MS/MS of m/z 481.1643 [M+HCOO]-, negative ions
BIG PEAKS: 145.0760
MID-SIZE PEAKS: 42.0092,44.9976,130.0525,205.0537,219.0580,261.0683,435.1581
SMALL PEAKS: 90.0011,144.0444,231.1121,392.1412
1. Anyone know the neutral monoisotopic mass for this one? 436.1681
2. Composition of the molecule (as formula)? C22H24N6O2S
3. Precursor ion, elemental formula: C23H25N6O4S-
4. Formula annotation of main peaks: 435.1581 C22H23N6O2S-, 145.0760 C9H9N2-, 90.0011 C2H4NOS-
5. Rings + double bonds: 14
6. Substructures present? amide, methoxy, thioether, benzene ring, indole
7. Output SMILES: CCc1ccccc1-n1nnnc1SCC(=O)NCCc1c[nH]c2cc(OC)ccc12
8. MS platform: Orbitrap ID-X
9. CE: merged NCE 15/20/60
